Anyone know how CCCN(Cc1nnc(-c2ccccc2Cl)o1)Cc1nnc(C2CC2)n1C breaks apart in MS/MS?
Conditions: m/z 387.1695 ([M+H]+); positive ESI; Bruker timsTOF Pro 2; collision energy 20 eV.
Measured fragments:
- intense: 136.087 [C7H10N3+],264.090 [C13H15ClN3O+],387.170 [C19H24ClN6O+]
- moderate: 207.161 [C11H19N4+],316.097 [C15H15ClN5O+]
CCS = 195.8
